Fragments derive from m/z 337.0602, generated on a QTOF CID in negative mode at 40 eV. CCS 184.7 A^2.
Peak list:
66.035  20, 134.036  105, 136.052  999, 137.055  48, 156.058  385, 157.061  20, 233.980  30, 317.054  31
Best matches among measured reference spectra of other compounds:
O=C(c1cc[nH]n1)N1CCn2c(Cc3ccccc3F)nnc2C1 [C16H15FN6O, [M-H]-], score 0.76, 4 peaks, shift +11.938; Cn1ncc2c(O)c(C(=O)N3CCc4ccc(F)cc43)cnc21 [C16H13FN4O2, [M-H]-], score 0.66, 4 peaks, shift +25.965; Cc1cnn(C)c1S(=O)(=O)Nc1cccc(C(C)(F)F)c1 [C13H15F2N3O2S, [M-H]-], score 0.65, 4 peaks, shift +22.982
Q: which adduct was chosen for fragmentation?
[M-H]-
Neutral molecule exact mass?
338.0671
Which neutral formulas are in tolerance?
C14H15FN4OS2 (+1.0 ppm), C13H17ClF2N2O2S (+2.2 ppm), C13H20ClFN2OS2 (-4.4 ppm); 109 CHNOPSFCl formulas within 10 ppm
Predicted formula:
C14H15FN4OS2
What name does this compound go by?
(3S)-3-fluoro-N-{3-[4-(methylsulfanyl)phenyl]-1,2,4-thiadiazol-5-yl}pyrrolidine-1-carboxamide
What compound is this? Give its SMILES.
CSc1ccc(-c2nsc(NC(=O)N3CCC(F)C3)n2)cc1
